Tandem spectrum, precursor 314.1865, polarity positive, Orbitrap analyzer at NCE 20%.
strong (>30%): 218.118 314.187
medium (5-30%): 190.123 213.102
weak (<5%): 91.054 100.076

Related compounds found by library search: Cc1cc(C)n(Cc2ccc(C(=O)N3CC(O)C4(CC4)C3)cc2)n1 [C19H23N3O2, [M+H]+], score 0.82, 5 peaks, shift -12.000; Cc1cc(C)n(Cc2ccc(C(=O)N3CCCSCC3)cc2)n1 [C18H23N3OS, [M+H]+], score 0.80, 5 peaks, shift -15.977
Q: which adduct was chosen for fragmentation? [M+H]+
What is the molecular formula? C18H23N3O2
Which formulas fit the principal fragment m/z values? 218.118 C13H16NO2+, 213.102 C13H13N2O+, 190.123 C12H16NO+
Telltale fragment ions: 91.054 = benzyl/tropylium
Report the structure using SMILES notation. Cc1cc(C)n(Cc2ccc(C(=O)N3CCC(CO)C3)cc2)n1
